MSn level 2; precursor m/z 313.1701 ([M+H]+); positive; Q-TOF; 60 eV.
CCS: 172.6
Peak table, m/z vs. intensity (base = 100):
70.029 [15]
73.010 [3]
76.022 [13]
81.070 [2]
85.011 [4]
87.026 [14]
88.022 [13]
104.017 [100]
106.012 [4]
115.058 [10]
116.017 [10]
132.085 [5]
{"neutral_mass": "312.1620", "precursor_ion": "C14H25N4O2S+", "formula": "C14H24N4O2S", "rdbe": "5", "groups": "urea, thioether", "smiles": "CC(C)c1noc(CCNC(=O)N2CCSCCC2C)n1"}
